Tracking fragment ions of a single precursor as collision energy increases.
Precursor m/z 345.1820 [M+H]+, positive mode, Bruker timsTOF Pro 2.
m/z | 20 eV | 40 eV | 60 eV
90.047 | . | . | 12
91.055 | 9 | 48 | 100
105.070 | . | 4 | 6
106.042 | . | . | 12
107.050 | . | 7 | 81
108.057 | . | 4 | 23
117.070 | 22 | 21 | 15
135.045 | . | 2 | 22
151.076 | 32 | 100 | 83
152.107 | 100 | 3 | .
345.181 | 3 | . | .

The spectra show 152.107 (C9H14NO+) as the strongest signal at low energy, with 91.055 (C7H7+) taking its place at high energy.
Question: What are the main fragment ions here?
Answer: 152.107 C9H14NO+, 151.076 C9H11O2+, 135.045 C8H7O2+, 117.070 C9H9+, 107.050 C7H7O+, 106.042 C7H6O+, 91.055 C7H7+, 90.047 C7H6+
Question: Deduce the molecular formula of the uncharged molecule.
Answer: C19H24N2O4
Question: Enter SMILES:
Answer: COc1ccc(CNC(=O)NC(CO)Cc2ccccc2)cc1OC
